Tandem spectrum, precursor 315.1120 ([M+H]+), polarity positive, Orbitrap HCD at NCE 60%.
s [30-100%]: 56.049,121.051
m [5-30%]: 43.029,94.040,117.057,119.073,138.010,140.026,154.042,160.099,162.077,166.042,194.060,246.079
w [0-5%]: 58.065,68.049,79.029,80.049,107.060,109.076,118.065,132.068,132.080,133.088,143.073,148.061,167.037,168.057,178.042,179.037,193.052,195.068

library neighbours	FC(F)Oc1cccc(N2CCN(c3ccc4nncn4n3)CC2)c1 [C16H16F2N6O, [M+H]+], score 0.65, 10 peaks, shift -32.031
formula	C15H15ClN6
smiles	Clc1ccc(N2CCN(c3ccc4nncn4n3)CC2)cc1
